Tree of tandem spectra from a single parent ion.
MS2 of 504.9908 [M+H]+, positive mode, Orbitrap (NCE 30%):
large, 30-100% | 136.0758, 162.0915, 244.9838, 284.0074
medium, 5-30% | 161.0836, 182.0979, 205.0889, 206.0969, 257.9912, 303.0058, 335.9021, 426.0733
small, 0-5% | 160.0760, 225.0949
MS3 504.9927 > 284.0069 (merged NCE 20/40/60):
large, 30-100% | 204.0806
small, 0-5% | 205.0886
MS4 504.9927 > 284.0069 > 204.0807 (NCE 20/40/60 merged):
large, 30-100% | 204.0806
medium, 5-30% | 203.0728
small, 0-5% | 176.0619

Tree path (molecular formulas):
C22H20Br2FN2O+ -(C7H9BrFNO)-> C15H11BrN+
FORMULA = C22H19Br2FN2O
NAME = P7C3-A20
SMILES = COc1cccc(NCC(F)Cn2c3ccc(Br)cc3c3cc(Br)ccc32)c1
